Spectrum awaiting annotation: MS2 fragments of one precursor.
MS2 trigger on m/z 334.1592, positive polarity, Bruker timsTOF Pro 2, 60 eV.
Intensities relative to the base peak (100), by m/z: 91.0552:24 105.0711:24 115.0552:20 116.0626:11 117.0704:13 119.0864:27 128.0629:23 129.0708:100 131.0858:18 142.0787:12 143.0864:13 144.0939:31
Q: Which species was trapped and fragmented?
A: [M+H]+
Q: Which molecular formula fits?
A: C17H23N3O2S
Q: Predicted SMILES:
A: Cc1ccc(C)c(C2CCCN2S(=O)(=O)c2c(C)cnn2C)c1
